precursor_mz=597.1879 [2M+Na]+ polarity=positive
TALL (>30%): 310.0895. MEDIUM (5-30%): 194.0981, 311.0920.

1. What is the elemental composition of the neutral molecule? C13H18FNO3S
2. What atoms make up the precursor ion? C26H36F2N2NaO6S2+
3. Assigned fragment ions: 194.0981 C11H13FNO+
4. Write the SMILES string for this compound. CCS(=O)(=O)CC(C)N(C)C(=O)c1cccc(F)c1
5. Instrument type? Bruker timsTOF Pro 2
6. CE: 40 eV
7. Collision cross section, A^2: 227.7
